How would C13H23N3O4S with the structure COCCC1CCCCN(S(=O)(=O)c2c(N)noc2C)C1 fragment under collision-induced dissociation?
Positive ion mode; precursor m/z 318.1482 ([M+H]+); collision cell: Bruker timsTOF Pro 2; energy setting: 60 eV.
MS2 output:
n;mz;RelativeIntensity (%);Ion
1;67.0422;4.2;C4H5N+
2;77.0391;6.6;C6H5+
3;79.0547;16.9;C6H7+
4;80.0499;8.2;C5H6N+
5;81.0705;13.8;C6H9+
6;82.0657;100.0;C5H8N+
7;84.0811;6.2;C5H10N+
8;91.0545;7.6;C7H7+
9;93.0709;7.2;C7H9+
10;94.0654;5.7;C6H8N+
11;95.0732;5.5;C6H9N+
12;96.0814;30.5;C6H10N+
13;98.0475;6.5;C4H6N2O+
14;98.0969;21.1;C6H12N+
15;109.1016;4.8;C8H13+
16;110.0971;90.4;C7H12N+
17;124.1125;25.6;C8H14N+
18;126.1284;6.0;C8H16N+
19;142.1229;4.3;C8H16NO+
20;161.0025;24.3;C4H5N2O3S+
